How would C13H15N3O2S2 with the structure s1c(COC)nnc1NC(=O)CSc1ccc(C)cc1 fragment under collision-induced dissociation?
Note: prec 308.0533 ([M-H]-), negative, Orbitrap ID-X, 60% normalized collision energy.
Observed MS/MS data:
40.0062 5
41.0140 37
41.9980 13 CNO-
57.9751 100 CNS-
72.9859 31
82.0166 19
123.0267 60 C7H7S-
131.0607 13
144.0230 10 C4H6N3OS-
163.0214 46 C9H7OS-
205.0431 83
